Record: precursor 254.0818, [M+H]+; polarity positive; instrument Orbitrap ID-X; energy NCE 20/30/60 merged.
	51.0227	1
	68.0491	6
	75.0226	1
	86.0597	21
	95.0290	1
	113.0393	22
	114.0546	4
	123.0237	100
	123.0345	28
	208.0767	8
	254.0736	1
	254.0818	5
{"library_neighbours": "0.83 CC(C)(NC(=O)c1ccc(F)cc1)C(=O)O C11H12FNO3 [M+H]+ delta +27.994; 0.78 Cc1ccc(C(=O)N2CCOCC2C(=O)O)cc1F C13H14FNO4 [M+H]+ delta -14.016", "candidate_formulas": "C9H17Cl2N3O (-1.4 ppm), C12H12FNO4 (-2.0 ppm), C6H13FN5O3P (+2.1 ppm); 10 CHNOPSFCl formulas within 5 ppm", "formula": "C12H12FNO4", "fragments": "208.0767 C11H11FNO2+; 123.0237 C7H4FO+; 114.0546 C5H8NO2+; 86.0597 C4H8NO+; 68.0491 C4H6N+", "rdbe": "7", "smiles": "O=C(O)C1CC(O)CN1C(=O)c1ccc(F)cc1"}
